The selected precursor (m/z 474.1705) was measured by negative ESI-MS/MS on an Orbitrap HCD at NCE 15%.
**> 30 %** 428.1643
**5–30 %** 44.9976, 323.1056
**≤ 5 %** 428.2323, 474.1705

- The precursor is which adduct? [M+HCOO]-
- Suggest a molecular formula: C23H20FN7O
- Major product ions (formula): 428.1643 C23H19FN7O-
- Functional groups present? amide; benzene ring; pyridine; pyrazole; aryl fluoride
- Identify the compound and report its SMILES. O=C(CCc1nnc2c3cc(-c4ccc(F)cc4)nn3ccn12)NCCc1cccnc1
- Name: 3-[9-(4-FLUOROPHENYL)PYRAZOLO[1,5-A][1,2,4]TRIAZOLO[3,4-C]PYRAZIN-3-YL]-N-[2-(3-PYRIDINYL)ETHYL]PROPANAMIDE
